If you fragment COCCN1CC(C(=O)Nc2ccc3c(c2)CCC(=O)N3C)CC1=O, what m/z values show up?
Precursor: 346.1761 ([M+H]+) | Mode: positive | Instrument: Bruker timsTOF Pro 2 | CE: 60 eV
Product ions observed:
abundant, >30%	82.0654, 110.0604, 147.0922, 175.0874, 189.1026
less abundant, 5-30%	88.0761, 118.0656, 132.0813, 133.0761, 135.0930, 161.0779, 162.0797, 177.1024, 187.0879, 229.0966, 231.1132
Collision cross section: 191.9
